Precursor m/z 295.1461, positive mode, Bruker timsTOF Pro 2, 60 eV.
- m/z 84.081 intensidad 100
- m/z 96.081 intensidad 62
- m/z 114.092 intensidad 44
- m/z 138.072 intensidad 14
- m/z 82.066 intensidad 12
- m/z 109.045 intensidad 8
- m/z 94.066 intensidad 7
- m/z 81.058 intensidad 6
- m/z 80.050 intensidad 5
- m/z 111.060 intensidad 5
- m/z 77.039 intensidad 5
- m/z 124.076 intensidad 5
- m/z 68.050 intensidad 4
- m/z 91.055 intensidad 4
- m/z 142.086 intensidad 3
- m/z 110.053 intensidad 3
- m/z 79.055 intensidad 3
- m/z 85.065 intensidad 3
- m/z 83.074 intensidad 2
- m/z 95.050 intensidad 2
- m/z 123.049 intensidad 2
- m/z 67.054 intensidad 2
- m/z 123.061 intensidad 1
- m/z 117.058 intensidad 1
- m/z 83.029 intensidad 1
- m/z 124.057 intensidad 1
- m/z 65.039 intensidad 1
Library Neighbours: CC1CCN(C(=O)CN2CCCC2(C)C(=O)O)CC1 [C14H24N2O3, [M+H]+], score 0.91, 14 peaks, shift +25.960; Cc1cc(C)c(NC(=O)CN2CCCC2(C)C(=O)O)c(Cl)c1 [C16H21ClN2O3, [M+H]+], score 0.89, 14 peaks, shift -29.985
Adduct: [M+H]+
Formula: C15H19FN2O3
Diagnostic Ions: 109.045 = fluorobenzyl; 77.039 = phenyl
Smiles: Cc1ccc(NC(=O)CN2CCCC2(C)C(=O)O)c(F)c1
